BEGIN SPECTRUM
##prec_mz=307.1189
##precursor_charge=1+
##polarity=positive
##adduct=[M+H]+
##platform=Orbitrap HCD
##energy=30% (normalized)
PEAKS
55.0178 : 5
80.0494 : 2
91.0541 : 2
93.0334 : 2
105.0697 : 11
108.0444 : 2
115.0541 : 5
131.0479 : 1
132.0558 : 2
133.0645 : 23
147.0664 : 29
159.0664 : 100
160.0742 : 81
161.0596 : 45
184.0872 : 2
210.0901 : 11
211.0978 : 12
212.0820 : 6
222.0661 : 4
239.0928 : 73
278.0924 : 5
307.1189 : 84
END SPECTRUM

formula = C17H14N4O2
smiles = c1coc(C(CNc2ncnc3cnccc23)c2ccco2)c1
